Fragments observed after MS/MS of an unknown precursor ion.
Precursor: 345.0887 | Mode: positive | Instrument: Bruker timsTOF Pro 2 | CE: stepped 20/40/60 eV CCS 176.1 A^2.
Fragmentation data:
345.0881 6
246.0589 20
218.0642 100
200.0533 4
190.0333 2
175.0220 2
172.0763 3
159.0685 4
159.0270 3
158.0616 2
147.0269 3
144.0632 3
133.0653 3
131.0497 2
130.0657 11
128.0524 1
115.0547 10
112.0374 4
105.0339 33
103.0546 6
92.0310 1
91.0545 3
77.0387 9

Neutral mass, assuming [M+H]+: 345.0887 - 1.0073 = 344.0814 Da.
Elemental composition C15H15F3N2O2S (+2.3 ppm, RDBE 8), picked from 109 formulas within 10 ppm.
Diagnostic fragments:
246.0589 C13H12NO2S+, loss of C2H4F3N
200.0533 C12H10NS+, loss of C3H6F3NO2
130.0657 C9H8N+, loss of C6H8F3NO2S
112.0374 C3H5F3N+, loss of C12H11NO2S
77.0387 C6H5+, loss of C9H11F3N2O2S; phenyl
Bond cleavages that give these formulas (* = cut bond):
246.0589 *C(=O)C(C)SCc1cc(-c2ccccc2)on1
77.0387 *c1ccccc1
Compound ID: 2-{[(5-phenyl-1,2-oxazol-3-yl)methyl]sulfanyl}-N-(2,2,2-trifluoroethyl)propanamide; molecular formula C15H15F3N2O2S; SMILES CC(SCc1cc(-c2ccccc2)on1)C(=O)NCC(F)(F)F
